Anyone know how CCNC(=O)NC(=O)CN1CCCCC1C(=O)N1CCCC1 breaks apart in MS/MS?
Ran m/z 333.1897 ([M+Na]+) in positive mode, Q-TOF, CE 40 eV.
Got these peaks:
+++ [>30%]:
195.1483; 84.0808
++ [5-30%]:
195.1548; 98.0962
+ [<5%]:
288.1362; 288.1278; 217.1252; 195.1426; 167.0804; 164.0735; 161.0951; 154.1228; 135.0897; 92.0573; 81.0700
Ion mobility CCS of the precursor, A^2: 183.2
